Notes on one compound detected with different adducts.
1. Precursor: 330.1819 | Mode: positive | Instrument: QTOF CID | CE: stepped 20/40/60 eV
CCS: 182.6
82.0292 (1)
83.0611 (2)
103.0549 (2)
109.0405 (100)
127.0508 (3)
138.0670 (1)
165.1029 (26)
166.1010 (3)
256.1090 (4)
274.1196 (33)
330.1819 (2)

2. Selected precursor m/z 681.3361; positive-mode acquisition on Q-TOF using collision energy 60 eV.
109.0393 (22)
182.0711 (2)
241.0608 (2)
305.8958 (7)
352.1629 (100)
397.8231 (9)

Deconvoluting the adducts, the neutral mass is 329.1746 from 330.1819 as [M+H]+, 329.1734 from 681.3361 as [2M+Na]+.
formula	C18H23N3O3
fragments	from the [2M+Na]+ precursor, 352.1629 C18H23N3NaO3+; 109.0393 C5H5N2O+
smiles	Cc1c(C(=O)NCC(C(=O)O)c2ccccc2)cnn1C(C)(C)C
